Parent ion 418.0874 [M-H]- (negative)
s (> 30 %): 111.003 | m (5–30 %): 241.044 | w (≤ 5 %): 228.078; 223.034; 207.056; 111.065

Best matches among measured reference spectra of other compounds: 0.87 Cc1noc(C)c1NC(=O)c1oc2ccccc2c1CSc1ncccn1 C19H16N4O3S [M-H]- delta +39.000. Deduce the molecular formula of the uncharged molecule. C22H17N3O4S. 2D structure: COC(=O)c1cccc(NC(=O)c2oc3ccccc3c2CSc2ncccn2)c1. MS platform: Bruker timsTOF Pro 2. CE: 40 eV. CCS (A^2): 203.9.
